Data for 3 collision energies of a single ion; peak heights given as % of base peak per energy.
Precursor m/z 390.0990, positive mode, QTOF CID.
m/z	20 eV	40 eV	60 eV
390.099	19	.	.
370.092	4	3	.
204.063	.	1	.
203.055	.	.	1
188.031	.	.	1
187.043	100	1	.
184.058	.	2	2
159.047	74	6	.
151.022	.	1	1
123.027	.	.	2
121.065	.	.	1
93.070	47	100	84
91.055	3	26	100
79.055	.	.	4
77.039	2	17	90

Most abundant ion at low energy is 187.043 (C8H11O3S+); at high energy it is 91.055 (C7H7+).
adduct: [M+H]+
fragments: 187.043 C8H11O3S+, 159.047 C7H11O2S+, 93.070 C7H9+, 91.055 C7H7+, 77.039 C6H5+
formula: C17H18F3NO4S
smiles: O=C(C1CC12CCS(=O)(=O)CC2)N1CCOc2ccc(C(F)(F)F)cc21
